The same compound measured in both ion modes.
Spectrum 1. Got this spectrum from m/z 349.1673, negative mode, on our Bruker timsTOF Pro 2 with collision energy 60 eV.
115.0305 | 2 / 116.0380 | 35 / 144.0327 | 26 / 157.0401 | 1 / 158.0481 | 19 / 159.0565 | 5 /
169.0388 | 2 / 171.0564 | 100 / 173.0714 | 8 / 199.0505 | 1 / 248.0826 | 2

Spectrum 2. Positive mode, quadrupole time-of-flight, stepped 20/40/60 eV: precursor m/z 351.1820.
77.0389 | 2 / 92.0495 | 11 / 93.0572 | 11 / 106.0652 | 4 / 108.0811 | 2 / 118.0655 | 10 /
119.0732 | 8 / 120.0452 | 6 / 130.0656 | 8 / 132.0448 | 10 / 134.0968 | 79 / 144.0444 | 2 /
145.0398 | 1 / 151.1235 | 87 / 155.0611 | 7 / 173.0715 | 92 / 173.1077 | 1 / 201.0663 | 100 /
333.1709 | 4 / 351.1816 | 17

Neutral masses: 350.1746 from 349.1673 as [M-H]-, 350.1747 from 351.1820 as [M+H]+.
Q: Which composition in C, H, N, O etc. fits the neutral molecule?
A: C20H22N4O2
Q: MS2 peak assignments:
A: from the [M-H]- precursor, 173.0714 C10H9N2O-; 171.0564 C10H7N2O-; 158.0481 C9H6N2O-; 144.0327 C8H4N2O-; 116.0380 C7H4N2-
Q: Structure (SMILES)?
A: CC(C)C(NC(=O)CCc1nc2ccccc2c(=O)[nH]1)c1ccccn1
Q: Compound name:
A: N-[2-methyl-1-(pyridin-2-yl)propyl]-3-(4-oxo-3,4-dihydroquinazolin-2-yl)propanamide
